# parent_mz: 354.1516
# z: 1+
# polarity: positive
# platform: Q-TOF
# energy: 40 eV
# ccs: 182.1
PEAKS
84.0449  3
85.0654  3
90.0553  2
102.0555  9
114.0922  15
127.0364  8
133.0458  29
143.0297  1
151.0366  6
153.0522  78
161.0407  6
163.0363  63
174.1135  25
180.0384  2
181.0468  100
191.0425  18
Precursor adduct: [M+H]+. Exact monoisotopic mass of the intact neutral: 353.1439. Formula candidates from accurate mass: C18H21F2NO4 (+1.3 ppm), C14H20FN7OS (+2.6 ppm), C12H23F4NO6 (-5.2 ppm), C11H18F3N7O3 (+5.7 ppm); 58 CHNOPSFCl formulas within 10 ppm. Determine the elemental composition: C18H21F2NO4. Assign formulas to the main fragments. 181.0468 C10H7F2O+, 174.1135 C8H16NO3+, 163.0363 C10H5F2+, 153.0522 C9H7F2+, 114.0922 C6H12NO+. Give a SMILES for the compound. Fc1ccc(C2CC2C(=O)N(CCC(=O)O)C2CCOCC2)cc1F.
